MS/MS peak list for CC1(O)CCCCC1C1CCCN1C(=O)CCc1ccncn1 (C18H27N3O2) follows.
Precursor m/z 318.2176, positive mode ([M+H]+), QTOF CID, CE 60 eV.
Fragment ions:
- 135.0556;0.224
- 107.0608;1.000
- 80.0499;0.094
- 79.0296;0.039
Ion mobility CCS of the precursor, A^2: 177.6
